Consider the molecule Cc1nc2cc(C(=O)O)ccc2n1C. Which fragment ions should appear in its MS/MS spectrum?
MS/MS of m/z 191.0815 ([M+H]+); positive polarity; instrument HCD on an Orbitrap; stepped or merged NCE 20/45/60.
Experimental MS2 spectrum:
Ion m/z,INTENSITY
191.081,1.00
147.091,0.22
145.076,0.13
132.068,0.13
131.060,0.07
106.065,0.10
95.049,0.05
79.054,0.07
